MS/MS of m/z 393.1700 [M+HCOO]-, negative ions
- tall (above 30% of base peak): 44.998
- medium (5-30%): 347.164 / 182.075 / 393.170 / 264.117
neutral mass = 348.1732
candidate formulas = C21H26F2S (-1.5 ppm), C23H24O3 (-2.1 ppm), C16H24N6OS (-4.1 ppm); 28 CHNOPSFCl formulas within 5 ppm
formula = C16H24N6OS
groups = alcohol; piperidine
smiles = c1nc(C2(O)CCN(c3nc(C4CCCCC4)ns3)CC2)n(C)n1
instrument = Orbitrap ID-X
collision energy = NCE 15%
